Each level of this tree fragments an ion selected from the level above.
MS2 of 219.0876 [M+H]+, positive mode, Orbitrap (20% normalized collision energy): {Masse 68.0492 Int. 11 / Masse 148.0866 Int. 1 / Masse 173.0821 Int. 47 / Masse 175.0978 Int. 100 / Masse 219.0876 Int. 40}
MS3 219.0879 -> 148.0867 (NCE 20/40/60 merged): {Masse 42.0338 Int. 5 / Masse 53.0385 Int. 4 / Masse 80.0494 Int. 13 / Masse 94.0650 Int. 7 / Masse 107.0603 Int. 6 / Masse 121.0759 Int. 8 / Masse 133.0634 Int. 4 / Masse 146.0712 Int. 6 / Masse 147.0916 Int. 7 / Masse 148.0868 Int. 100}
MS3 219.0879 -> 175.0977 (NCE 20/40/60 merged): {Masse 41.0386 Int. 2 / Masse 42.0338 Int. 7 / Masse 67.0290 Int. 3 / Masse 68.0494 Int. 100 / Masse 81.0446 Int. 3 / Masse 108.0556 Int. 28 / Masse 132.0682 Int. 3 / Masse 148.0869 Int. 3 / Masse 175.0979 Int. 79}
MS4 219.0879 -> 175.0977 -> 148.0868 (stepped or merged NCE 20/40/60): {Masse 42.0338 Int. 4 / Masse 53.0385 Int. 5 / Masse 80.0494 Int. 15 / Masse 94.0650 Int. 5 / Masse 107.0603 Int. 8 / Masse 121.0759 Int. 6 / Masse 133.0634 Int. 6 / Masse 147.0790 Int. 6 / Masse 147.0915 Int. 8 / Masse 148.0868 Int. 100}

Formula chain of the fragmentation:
C10H11N4O2+ -(CO2)-> C9H11N4+ -(CHN)-> C8H10N3+
Q: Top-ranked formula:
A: C10H10N4O2
Q: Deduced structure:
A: Cc1cnc(-c2ccn(C)n2)nc1C(=O)O
